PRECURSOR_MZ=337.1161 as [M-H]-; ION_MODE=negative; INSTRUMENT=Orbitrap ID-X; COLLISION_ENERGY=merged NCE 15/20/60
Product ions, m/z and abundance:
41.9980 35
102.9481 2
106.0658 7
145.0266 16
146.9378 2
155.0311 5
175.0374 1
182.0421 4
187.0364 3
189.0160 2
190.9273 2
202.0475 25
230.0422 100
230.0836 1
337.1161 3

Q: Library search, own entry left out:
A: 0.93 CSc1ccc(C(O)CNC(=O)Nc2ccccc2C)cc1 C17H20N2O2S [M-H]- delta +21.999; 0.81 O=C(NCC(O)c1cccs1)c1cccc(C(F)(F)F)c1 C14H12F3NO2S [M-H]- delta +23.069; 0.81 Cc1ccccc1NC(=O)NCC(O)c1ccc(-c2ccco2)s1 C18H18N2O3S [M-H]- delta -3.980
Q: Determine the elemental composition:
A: C17H17F3N2O2
Q: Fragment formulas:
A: 182.0421 C9H6F2NO-; 155.0311 C8H5F2O-; 145.0266 C7H4F3-; 106.0658 C7H8N-; 41.9980 CNO-
Q: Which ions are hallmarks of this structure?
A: 41.9980 = cyanate
Q: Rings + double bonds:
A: 9
Q: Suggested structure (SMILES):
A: c1(C)ccc(NC(=O)NCC(O)c2ccc(C(F)(F)F)cc2)cc1
